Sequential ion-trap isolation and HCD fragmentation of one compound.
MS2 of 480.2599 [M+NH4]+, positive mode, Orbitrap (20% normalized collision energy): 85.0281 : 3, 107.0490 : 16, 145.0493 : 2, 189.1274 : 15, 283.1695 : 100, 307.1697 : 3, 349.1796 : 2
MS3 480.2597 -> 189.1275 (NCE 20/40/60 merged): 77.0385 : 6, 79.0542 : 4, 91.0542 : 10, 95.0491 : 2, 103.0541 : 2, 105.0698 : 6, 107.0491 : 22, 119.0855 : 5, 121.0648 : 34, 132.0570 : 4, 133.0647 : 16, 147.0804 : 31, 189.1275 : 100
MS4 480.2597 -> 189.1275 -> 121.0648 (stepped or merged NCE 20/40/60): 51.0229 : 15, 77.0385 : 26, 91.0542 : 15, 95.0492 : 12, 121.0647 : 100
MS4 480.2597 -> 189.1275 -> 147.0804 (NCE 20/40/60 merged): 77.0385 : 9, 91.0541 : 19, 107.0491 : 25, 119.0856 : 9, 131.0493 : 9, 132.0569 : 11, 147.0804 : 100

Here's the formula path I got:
C25H38NO8+ -(C12H21NO7)-> C13H17O+ -(C5H8)-> C8H9O+
C25H38NO8+ -(C12H21NO7)-> C13H17O+ -(C3H6)-> C10H11O+
- Formula: C25H34O8
- Metabolite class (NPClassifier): Shikimates and Phenylpropanoids > Diarylheptanoids > Linear diarylheptanoids
- State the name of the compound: (2r,3r,4s,5s,6r)-2-[1,7-bis(4-hydroxyphenyl)heptan-3-yloxy]-6-(hydroxymethyl)oxane-3,4,5-triol
- Top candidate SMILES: OCC1OC(OC(CCCCc2ccc(O)cc2)CCc2ccc(O)cc2)C(O)C(O)C1O
- Organisms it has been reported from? Parthenocissus tricuspidata, Acer maximowiczianum, Betula platyphylla, Betula pendula and others
